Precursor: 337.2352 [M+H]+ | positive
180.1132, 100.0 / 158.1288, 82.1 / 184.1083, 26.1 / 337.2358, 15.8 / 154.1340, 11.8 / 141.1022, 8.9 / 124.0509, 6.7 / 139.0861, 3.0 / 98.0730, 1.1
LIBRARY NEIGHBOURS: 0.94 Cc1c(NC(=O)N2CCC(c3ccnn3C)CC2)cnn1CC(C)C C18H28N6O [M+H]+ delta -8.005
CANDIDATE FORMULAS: C16H28N6O2 (+1.6 ppm), C11H29ClN10 (+4.2 ppm), C15H32N2O6 (+5.6 ppm), C18H34F2OS (-5.7 ppm); 20 CHNOPSFCl formulas within 10 ppm
FORMULA: C16H28N6O2
SMILES: Cn1nc(C(C)(C)C)cc1NC(=O)NC1CCN(CC(N)=O)CC1
INSTRUMENT: Bruker timsTOF Pro 2
COLLISION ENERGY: 20 eV
CCS: 192.1
